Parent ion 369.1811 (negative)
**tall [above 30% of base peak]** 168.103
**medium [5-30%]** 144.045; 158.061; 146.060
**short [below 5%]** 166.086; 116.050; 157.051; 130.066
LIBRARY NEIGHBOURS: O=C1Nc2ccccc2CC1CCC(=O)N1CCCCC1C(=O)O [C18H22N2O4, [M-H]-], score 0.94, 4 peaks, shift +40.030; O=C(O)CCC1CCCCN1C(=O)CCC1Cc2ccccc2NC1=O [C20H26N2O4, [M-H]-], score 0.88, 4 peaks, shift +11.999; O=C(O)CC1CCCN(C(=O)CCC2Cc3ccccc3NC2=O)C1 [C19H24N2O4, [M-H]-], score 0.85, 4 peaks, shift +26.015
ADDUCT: [M-H]-
CANDIDATE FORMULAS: C13H30N4O6S (-0.6 ppm), C21H26N2O4 (-2.4 ppm), C13H27FN4O7 (+5.4 ppm); 61 CHNOPSFCl formulas within 10 ppm
FORMULA: C21H26N2O4
FRAGMENTS: 168.103 C9H14NO2-, 158.061 C10H8NO-, 146.060 C9H8NO-, 144.045 C9H6NO-
SMILES: O=C1Nc2ccccc2CC1CCC(=O)N1C(C(=O)O)CC2CCCCC21
INSTRUMENT: Bruker timsTOF Pro 2
COLLISION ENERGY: 60 eV
CCS: 190.3
